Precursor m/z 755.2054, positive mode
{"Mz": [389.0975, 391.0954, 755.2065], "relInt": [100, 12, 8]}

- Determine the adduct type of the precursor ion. [2M+Na]+
- Based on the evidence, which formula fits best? C17H22N2O3S2
- Which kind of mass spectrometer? Bruker timsTOF Pro 2
- Energy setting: 20 eV
- CCS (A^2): 264.5
